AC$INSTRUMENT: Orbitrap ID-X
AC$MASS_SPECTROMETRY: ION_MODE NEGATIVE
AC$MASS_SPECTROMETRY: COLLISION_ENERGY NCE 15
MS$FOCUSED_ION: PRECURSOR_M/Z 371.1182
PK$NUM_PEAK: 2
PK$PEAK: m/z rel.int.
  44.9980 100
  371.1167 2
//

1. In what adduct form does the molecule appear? [M+HCOO]-
2. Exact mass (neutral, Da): 326.1201
3. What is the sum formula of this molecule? C17H18N4OS
4. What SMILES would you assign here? CCC(C(=O)NCc1cn(-c2cccs2)nn1)c1ccccc1
